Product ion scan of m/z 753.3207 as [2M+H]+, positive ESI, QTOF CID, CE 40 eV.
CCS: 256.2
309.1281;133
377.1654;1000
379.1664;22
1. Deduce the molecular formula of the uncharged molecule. C18H24N4O3S
